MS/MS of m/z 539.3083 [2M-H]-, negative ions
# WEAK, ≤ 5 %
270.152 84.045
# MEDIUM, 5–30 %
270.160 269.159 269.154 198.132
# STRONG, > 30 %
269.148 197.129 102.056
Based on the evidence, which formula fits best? C13H22N2O4
Which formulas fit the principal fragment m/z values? 197.129 C10H17N2O2-, 102.056 C4H8NO2-, 84.045 C4H6NO-
Sum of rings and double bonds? 4
Which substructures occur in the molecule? carboxylic acid; amide; lactam
Resolved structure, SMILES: CC(C)C(C(=O)N(C)CCC(=O)O)N1CCCC1=O
Instrument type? Bruker timsTOF Pro 2
Which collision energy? 40 eV
Collision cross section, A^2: 228.7
